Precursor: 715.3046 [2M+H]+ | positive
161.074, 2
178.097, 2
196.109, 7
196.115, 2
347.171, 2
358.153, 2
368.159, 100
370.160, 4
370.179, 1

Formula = C19H20FN3O3
Groups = carboxylic acid, amide, benzene ring, piperidine, pyrazole, aryl fluoride
Smiles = O=C(O)c1cn[nH]c1C1CCCCN1C(=O)CC=Cc1ccc(F)cc1
Name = 5-{1-[4-(4-fluorophenyl)but-3-enoyl]piperidin-2-yl}-1H-pyrazole-4-carboxylic acid
Instrument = Bruker timsTOF Pro 2
Collision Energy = 60 eV
Ccs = 248.6
